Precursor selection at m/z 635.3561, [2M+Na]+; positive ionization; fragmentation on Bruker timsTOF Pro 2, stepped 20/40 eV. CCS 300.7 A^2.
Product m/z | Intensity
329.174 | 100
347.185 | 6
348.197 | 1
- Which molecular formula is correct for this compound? C19H22N4
